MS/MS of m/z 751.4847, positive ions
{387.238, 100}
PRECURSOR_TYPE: [2M+Na]+
Molecular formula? C19H32N4O3
From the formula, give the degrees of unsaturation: 6
Instrument: Bruker timsTOF Pro 2
CE: 20 eV
Collision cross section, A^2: 283.7
